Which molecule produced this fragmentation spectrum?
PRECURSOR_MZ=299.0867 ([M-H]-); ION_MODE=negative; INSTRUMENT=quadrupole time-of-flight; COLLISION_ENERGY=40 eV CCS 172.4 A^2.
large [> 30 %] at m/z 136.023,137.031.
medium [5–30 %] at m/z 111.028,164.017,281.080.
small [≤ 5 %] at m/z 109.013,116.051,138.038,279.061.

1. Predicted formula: C16H16N2O2S
2. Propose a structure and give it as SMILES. Cc1ccccc1C(=O)Nc1sc2c(c1C(N)=O)CCC2
3. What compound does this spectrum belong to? 2-(2-methylbenzamido)-4H,5H,6H-cyclopenta[b]thiophene-3-carboxamide
